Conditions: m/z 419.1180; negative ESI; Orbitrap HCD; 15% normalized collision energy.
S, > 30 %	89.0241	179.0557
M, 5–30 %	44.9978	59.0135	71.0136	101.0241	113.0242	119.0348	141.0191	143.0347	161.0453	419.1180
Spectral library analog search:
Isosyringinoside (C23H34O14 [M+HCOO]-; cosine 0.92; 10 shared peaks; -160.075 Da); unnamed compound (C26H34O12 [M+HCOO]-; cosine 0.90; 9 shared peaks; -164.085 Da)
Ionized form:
[M+HCOO]-
Q: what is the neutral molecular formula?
C16H22O10
The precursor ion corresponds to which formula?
C17H23O12-
Which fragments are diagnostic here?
113.0242 = hexuronic-acid or hexose ring fragment, 59.0135 = acetate or sugar cross-ring ion
Natural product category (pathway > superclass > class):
Terpenoids; Monoterpenoids
Please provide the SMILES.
C=CC1C(OC2OC(CO)C(O)C(O)C2O)OC=C2C(=O)OCCC21O
Record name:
Swertiamarin
Most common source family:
Gentianaceae
